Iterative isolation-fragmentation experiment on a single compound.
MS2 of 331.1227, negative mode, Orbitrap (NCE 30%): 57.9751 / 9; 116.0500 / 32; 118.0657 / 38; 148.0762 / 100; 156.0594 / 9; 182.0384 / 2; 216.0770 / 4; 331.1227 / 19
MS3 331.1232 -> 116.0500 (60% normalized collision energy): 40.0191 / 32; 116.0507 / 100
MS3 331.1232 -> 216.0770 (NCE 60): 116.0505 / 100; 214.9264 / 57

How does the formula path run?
C16H19N4O2S- -(C8H13N3O2S)-> C8H6N-
Which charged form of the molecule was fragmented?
[M-H]-
Q: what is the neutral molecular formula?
C16H20N4O2S
Q: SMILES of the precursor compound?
c1(CCCC)nnc(NC(=O)N2CC(CO)c3ccccc32)s1
